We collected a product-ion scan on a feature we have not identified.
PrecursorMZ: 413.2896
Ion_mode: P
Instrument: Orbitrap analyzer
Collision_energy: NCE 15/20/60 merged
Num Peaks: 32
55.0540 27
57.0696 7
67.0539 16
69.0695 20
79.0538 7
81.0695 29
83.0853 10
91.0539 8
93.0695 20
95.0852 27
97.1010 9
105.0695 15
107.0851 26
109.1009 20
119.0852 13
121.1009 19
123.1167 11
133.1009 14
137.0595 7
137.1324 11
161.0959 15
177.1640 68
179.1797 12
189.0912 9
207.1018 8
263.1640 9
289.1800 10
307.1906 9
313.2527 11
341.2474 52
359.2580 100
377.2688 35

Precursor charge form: [M+H]+. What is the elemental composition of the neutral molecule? C23H40O6. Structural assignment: CC(=CC(C)CC(CO)CC(C)CC(C)C(C)O)C=C(CC(C)C(=O)O)C(=O)O. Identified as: (2Z)-2-[(E)-11-hydroxy-6-(hydroxymethyl)-2,4,8,10-tetramethyldodec-2-enylidene]-4-methylpentanedioic acid.
